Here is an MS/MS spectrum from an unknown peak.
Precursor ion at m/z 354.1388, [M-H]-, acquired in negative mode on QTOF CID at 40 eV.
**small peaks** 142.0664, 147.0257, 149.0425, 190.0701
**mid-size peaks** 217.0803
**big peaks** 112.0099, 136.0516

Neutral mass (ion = [M-H]-): 354.1388 + 1.0073 = 355.1461 Da.
Mass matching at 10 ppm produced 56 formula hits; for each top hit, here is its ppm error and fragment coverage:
C17H23ClFN3O2 -0.6 ppm, 100%
C15H19F2N5O3 +1.4 ppm, 100%
C18H21N5OS -1.7 ppm, 100%
Product-ion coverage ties C18H21N5OS with C15H19F2N5O3; formula assigned as C18H21N5OS (-1.7 ppm, RDBE 11).
Fragment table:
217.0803 C12H13N2S-, loss of C6H7N3O
190.0701 C11H12NS-, loss of C7H8N4O
136.0516 C6H6N3O-, loss of C12H14N2S
112.0099 C4H4N2S-, loss of C14H16N3O
Bond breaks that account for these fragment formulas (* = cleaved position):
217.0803 *Nc1nc(C)c(Cc2ccc(C)cc2)s1
136.0516 *C(=O)Nc1c(C)n[nH]c1C
112.0099 *Nc1nc(C)c(*)s1
It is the C18H21N5OS compound drawn as Cc1ccc(Cc2sc(NC(=O)Nc3c(C)n[nH]c3C)nc2C)cc1.
